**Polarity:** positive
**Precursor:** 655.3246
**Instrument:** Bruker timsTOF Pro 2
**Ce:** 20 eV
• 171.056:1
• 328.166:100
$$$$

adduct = [2M+H]+
neutral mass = 327.1583
formula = C18H21N3O3
smiles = O=C(O)CCC1CCCCN1C(=O)c1cccc(-n2cccn2)c1
